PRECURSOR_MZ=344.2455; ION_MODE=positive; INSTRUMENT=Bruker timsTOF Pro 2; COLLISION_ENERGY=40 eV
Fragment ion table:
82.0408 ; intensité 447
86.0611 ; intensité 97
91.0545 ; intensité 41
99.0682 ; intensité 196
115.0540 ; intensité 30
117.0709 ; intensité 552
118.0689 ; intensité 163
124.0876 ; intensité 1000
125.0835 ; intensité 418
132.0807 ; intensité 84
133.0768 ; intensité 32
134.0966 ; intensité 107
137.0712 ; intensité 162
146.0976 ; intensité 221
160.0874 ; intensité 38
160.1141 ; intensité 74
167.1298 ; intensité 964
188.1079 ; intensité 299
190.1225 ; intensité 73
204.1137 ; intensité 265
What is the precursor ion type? [M+H]+. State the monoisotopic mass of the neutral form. 343.2372. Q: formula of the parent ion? C19H30N5O+. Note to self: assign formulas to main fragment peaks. 167.1298 C8H15N4+; 124.0876 C6H10N3+; 117.0709 C9H9+. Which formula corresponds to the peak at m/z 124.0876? C6H10N3+. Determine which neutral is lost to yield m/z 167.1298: C11H15NO. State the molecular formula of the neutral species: C19H29N5O. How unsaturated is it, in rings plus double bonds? 8. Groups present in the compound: tertiary amine; benzene ring; morpholine. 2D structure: CC(C)n1ncnc1CN(C)CC1OCCN(C)C1c1ccccc1.
